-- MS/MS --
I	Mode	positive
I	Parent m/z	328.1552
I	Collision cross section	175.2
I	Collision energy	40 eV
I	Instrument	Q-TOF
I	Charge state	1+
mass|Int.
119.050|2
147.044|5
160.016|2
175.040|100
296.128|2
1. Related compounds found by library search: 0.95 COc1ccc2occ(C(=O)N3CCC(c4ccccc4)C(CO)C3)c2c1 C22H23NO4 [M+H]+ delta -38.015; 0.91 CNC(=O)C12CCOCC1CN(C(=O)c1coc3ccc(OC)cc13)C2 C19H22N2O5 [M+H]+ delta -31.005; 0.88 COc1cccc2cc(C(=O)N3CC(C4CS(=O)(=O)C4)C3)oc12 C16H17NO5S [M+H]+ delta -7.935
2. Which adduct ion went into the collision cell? [M+H]+
3. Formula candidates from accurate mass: C19H21NO4 (+2.6 ppm), C17H26FNS2 (-3.5 ppm), C9H19F6N5O (-4.5 ppm), C14H27F2NOS2 (-7.0 ppm); 39 CHNOPSFCl formulas within 10 ppm
4. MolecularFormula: C19H21NO4
5. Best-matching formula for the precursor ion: C19H22NO4+
6. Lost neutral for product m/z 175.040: C9H15NO
7. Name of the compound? 2-methoxy-4-(5-methoxy-1-benzofuran-3-carbonyl)-4-azatricyclo[4.2.1.0,3,7]nonane
8. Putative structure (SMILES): COc1ccc2occ(C(=O)N3CC4CC5CC4C3C5OC)c2c1
